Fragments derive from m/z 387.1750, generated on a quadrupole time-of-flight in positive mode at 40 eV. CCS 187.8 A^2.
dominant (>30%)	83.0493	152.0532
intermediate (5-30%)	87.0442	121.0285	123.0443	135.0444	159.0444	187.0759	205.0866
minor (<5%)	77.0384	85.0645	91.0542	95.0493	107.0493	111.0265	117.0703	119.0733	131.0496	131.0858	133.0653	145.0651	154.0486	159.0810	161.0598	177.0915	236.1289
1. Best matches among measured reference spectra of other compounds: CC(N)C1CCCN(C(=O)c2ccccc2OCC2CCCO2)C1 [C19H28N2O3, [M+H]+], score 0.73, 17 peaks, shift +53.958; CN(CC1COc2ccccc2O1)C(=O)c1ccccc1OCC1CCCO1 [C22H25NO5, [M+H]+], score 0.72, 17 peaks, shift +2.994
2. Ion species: [M+H]+
3. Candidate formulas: C21H26N2O3S (+3.4 ppm), C16H31ClO8 (-7.8 ppm), C11H28ClN8O3P (-8.6 ppm), C15H31ClN2O5S (+9.1 ppm), C18H28Cl2N4O (+9.6 ppm); 98 CHNOPSFCl formulas within 10 ppm
4. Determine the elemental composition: C21H26N2O3S
5. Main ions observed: 187.0759 C12H11O2+; 159.0444 C10H7O2+; 152.0532 C8H10NS+; 135.0444 C8H7O2+; 123.0443 C7H7O2+; 121.0285 C7H5O2+; 87.0442 C4H7O2+; 83.0493 C5H7O+
6. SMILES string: O(CC1CCCO1)c1ccccc1C(=O)N(C)Cc1nc2c(s1)CCCC2
